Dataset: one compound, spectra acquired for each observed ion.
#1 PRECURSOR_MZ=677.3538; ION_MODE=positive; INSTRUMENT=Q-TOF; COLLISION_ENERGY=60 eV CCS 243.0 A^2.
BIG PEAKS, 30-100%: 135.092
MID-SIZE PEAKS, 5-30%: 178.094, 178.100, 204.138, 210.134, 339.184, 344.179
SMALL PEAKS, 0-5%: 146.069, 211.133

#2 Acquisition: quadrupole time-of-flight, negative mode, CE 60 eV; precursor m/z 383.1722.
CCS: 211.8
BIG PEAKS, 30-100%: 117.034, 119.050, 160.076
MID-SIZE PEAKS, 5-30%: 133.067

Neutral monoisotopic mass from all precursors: 338.1733 from 677.3538 as [2M+H]+; 338.1740 from 383.1722 as [M+HCOO]-.
1. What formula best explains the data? C19H22N4O2
2. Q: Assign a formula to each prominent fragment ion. from the [2M+H]+ precursor, 135.092 C8H11N2+
3. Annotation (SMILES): CC(NC(=O)NC1CCCc2c1cnn2C)c1cc2ccccc2o1
